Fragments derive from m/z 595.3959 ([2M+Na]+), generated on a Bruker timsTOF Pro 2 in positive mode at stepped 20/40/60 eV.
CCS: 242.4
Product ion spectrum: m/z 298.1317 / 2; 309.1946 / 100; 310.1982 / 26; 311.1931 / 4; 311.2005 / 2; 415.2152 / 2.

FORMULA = C18H26N2O
